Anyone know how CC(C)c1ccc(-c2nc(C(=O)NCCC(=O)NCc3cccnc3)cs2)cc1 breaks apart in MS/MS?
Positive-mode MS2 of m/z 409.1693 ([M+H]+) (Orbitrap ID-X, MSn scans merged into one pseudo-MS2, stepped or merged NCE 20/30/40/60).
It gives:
248.074   100;
202.068   42;
259.090   40;
247.090   40;
301.101   39;
56.979   28;
109.076   24;
130.065   18;
80.049   18;
160.021   18;
409.169   15;
89.038   12;
92.049   10;
55.018   10;
116.049   8;
163.087   6
